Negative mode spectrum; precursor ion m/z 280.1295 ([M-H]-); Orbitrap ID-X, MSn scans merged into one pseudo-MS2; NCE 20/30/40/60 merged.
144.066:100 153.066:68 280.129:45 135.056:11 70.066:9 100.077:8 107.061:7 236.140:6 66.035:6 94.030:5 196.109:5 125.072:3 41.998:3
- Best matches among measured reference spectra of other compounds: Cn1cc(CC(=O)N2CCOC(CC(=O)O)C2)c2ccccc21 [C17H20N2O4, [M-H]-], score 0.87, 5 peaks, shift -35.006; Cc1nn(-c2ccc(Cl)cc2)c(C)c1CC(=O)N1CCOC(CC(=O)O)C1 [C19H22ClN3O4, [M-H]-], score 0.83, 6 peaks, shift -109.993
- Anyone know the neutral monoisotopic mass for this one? 281.1376
- Which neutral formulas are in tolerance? C8H20ClN7O2 (+0.3 ppm), C11H21F2N3OS (-2.0 ppm), C13H19N3O4 (-2.8 ppm); 7 CHNOPSFCl formulas within 5 ppm
- Top-ranked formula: C13H19N3O4
- Determine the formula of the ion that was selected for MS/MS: C13H18N3O4-
- Which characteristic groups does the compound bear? carboxylic acid, amide, morpholine, pyrazole
- Assigned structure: C(=O)(O)CC1CN(C(=O)Cc2c(C)n[nH]c2C)CCO1
